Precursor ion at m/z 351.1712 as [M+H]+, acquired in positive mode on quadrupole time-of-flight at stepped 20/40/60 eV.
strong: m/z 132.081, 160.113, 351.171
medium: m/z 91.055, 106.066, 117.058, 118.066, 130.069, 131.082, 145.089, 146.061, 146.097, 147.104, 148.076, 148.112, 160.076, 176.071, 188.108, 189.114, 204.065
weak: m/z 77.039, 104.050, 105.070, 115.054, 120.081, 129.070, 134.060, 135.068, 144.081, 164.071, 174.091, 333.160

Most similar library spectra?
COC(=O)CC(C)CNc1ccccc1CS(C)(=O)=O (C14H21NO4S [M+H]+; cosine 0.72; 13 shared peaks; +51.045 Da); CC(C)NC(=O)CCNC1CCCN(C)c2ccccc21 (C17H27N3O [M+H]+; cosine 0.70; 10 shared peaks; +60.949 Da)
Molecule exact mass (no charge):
350.1630
Which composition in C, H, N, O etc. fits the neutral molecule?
C21H22N2O3
Fragmentation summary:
188.108 C12H14NO+, 160.113 C11H14N+, 132.081 C9H10N+
How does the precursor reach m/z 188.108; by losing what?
C9H9NO2
Annotated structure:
CC1CCc2ccccc2N1C(=O)COc1ccc2c(c1)NC(=O)CC2
